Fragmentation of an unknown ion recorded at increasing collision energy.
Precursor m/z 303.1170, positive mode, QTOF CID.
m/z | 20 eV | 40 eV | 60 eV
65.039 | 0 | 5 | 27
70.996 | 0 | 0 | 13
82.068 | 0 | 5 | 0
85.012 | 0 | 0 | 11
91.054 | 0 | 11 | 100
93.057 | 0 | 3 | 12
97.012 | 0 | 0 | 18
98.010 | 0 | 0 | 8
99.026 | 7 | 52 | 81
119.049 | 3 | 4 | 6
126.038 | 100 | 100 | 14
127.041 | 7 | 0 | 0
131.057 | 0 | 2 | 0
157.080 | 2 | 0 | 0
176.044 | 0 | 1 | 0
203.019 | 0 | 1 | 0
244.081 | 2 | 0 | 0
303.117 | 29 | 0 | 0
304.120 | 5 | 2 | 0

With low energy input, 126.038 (C6H8NS+) is the prominent product ion; with high energy input, 91.054 (C7H7+) is.
1. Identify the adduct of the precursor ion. [M+H]+
2. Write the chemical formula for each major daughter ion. 126.038 C6H8NS+, 97.012 C5H5S+, 91.054 C7H7+, 65.039 C5H5+
3. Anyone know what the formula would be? C16H18N2O2S
4. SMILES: CCc1cnc(CN(C)C(=O)C2Cc3ccccc3O2)s1
5. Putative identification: N-[(5-ethyl-1,3-thiazol-2-yl)methyl]-N-methyl-2,3-dihydro-1-benzofuran-2-carboxamide
